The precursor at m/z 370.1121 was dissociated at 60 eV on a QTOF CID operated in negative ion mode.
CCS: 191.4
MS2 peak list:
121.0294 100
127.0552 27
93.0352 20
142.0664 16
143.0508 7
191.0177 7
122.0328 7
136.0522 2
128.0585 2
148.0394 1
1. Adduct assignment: [M-H]-
2. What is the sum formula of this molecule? C20H21NO4S
3. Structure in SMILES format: c1(S(=O)(=O)NCCc2ccc(OC)c(OC)c2)ccc2ccccc2c1
